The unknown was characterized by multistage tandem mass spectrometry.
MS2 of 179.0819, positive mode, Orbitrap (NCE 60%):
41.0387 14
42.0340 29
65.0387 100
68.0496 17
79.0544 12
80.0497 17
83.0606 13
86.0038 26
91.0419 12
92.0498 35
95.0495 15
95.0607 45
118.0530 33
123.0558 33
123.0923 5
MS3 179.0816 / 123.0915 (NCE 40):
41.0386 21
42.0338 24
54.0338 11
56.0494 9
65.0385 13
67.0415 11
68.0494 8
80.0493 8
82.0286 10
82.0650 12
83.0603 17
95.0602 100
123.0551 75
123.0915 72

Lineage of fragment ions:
C9H11N2O2+, minus C2O2 gives C7H11N2+
Adduct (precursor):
[M+H-H2O]+
Write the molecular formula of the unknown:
C9H12N2O3
Propose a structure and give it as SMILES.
Cn1cc(C(=O)O)c(C2CCOC2)n1
Identify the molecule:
1-methyl-3-(oxolan-3-yl)-1H-pyrazole-4-carboxylic acid
